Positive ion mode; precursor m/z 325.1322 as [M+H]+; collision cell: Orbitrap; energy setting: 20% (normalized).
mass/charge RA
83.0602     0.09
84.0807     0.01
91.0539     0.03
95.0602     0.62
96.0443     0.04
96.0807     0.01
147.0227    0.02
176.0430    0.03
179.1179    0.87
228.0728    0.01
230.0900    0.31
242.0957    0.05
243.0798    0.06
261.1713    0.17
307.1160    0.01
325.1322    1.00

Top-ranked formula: C14H20N4O3S. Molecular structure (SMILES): Cc1cc(CN2CCC(S(=O)(=O)c3nccn3C)CC2)on1.
